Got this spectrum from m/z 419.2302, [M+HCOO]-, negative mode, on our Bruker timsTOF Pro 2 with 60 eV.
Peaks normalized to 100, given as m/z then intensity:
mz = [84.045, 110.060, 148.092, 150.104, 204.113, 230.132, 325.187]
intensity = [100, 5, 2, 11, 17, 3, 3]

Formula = C20H30N4O3
Smiles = Cn1cncc1C1CN(C(=O)CC2(O)CCCC2)CC1CNC(=O)C1CC1
